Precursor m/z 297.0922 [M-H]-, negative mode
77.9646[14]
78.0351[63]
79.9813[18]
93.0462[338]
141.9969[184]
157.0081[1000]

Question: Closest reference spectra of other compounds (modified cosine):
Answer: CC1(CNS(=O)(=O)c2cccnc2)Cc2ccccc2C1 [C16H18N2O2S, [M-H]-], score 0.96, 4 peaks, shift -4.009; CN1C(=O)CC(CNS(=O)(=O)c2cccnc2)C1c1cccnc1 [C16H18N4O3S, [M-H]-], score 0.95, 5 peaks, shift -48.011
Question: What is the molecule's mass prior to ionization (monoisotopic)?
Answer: 298.0987
Question: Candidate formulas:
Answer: C13H18N2O4S (+2.5 ppm), C12H23ClO4S (-3.6 ppm), C11H15FN6OS (-5.8 ppm), C13H18F4OS (-6.6 ppm); 44 CHNOPSFCl formulas within 10 ppm
Question: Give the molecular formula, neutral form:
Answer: C13H18N2O4S
Question: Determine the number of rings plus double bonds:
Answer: 6
Question: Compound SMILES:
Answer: O=C(O)C1CCC(CNS(=O)(=O)c2cccnc2)CC1
Question: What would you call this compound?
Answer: (1r,4r)-4-[(pyridine-3-sulfonamido)methyl]cyclohexane-1-carboxylic acid
Question: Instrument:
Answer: Bruker timsTOF Pro 2
Question: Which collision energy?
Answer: 40 eV
Question: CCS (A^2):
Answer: 173.0
